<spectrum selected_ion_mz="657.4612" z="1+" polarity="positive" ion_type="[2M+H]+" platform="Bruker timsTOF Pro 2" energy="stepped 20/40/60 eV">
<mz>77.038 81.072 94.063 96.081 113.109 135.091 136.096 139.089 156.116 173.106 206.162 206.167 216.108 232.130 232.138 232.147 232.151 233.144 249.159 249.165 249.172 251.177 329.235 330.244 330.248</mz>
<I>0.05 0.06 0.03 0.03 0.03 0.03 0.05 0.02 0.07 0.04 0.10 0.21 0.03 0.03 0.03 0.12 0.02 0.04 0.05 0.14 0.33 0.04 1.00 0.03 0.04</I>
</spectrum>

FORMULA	C19H28N4O
FRAGMENTS	329.235 C19H29N4O+, 249.172 C13H21N4O+, 173.106 C11H13N2+, 113.109 C6H13N2+, 96.081 C6H10N+, 77.038 C6H5+
SMILES	C1CN(C(=O)NC2C=CCCC2)CC1CN(C)Cc1cccnc1
